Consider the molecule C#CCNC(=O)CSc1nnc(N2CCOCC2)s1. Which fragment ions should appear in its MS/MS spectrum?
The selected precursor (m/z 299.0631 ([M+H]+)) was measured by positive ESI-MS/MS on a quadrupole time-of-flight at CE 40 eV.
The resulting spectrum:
130.0326 1.00 = C5H8NOS+
114.0554 0.37
140.0823 0.27
168.0773 0.27
86.0060 0.19 = C3H4NS+
112.0634 0.10
244.0215 0.09 = C8H10N3O2S2+
Collision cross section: 168.2
